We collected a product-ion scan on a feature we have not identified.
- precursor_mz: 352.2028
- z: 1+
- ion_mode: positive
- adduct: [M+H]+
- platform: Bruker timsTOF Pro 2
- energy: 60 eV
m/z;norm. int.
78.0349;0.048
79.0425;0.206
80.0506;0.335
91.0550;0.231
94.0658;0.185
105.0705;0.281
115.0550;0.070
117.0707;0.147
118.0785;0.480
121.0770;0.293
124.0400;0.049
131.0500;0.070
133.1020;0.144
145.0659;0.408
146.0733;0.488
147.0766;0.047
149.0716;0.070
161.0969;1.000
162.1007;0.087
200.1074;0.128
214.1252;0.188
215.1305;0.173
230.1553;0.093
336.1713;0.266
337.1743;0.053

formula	C21H25N3O2
groups	amide; benzene ring; pyridine; piperazine
smiles	CC(C)(C)c1ccc(C(=O)N2CCN(C(=O)c3ccncc3)CC2)cc1
